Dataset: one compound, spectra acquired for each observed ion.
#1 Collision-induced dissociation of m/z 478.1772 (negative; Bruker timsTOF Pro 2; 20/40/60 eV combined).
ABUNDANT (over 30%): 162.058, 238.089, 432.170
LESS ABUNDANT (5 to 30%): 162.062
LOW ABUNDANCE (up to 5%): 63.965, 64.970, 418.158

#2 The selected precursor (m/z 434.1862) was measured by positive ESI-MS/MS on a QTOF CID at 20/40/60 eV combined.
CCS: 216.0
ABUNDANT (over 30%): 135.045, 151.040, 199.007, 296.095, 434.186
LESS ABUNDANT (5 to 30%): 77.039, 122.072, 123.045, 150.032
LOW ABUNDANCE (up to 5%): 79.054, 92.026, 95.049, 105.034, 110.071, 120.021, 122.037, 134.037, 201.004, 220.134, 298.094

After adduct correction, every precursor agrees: 433.1790 from 478.1772 as [M+HCOO]-, 433.1789 from 434.1862 as [M+H]+.
- what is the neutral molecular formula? C20H27N5O4S
- Annotate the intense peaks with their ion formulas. from the [M+H]+ precursor, 296.095 C14H18NO4S+; 199.007 C8H7O4S+; 135.045 C8H7O2+; 122.072 C6H8N3+; 77.039 C6H5+
- Proposed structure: COc1ccc(S(=O)(=O)N2CCCCCC2)cc1C(=O)NCc1nnc2n1CCC2
